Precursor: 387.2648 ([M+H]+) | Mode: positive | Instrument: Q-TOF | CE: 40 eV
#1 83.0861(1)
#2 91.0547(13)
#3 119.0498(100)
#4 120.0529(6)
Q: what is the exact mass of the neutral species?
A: 386.2569
Q: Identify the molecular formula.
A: C23H34N2O3
Q: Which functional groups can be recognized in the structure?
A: amide, benzene ring, piperidine
Q: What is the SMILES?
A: O=C(NC1CCN(C(=O)c2ccc(C)cc2)CC1)C(CC)OC1CCCCC1
